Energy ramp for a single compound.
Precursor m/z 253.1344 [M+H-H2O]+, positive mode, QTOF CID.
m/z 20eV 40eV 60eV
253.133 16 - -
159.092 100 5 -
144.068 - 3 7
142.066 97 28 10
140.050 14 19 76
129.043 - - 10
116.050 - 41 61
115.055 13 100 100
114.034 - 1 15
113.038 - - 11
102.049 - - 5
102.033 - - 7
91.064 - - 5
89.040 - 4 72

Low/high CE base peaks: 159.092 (C10H11N2+) / 115.055 (C9H7+).
Question: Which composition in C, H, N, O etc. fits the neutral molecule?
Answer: C16H18N2O2
Question: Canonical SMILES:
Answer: N(C(=O)CC1(O)CCC1)C1(c2cccc(C#N)c2)CC1
